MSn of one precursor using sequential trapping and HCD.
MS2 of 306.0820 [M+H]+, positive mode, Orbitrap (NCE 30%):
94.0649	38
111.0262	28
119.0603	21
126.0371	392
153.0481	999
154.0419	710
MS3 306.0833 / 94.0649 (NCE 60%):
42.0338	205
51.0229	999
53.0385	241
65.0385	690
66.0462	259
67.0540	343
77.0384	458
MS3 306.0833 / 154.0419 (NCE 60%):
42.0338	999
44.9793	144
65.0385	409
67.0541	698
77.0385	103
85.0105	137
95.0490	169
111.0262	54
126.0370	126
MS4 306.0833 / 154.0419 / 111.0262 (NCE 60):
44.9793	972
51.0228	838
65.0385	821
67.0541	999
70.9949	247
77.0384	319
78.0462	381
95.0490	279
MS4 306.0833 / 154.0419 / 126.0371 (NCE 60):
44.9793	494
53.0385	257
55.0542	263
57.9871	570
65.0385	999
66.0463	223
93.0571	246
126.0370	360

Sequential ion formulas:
C15H17ClN3S+, minus C7H8N2S gives C8H9ClN+
formula: C15H16ClN3S
name: 4,5,6,7-tetrahydro-1,3-benzothiazol-2(3H)-one [1-(4-chlorophenyl)ethylidene]hydrazone
smiles: CC(=NNc1nc2c(s1)CCCC2)c1ccc(Cl)cc1
